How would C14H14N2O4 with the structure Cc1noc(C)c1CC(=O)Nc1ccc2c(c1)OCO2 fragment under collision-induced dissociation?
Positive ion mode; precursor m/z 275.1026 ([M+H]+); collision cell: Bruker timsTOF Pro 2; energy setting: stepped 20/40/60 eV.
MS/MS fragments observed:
>30% | 275.1033 [C14H15N2O4+] / 136.0398 [C7H6NO2+]
5-30% | 112.0761 [C6H10NO+] / 110.0602 [C6H8NO+] / 106.0289 [C6H4NO+] / 80.0133 [C4H2NO+] / 70.0652 [C4H8N+] / 138.0547 [C7H8NO2+]
CCS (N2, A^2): 166.1
